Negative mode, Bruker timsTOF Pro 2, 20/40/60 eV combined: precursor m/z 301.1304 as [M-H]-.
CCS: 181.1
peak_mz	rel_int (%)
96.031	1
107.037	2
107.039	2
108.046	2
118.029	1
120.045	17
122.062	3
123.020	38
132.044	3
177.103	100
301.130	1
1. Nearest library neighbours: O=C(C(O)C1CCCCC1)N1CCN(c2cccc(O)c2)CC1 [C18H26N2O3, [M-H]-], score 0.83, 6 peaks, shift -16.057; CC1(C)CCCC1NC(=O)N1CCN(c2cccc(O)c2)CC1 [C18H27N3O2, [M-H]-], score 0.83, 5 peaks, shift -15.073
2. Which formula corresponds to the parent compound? C15H18N4O3
3. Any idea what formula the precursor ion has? C15H17N4O3-
4. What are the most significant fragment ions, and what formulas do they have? 177.103 C10H13N2O-; 123.020 C5H3N2O2-; 120.045 C7H6NO-
5. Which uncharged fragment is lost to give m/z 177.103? C5H4N2O2
6. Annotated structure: Cc1cc(NC(=O)N2CCN(c3cccc(O)c3)CC2)no1
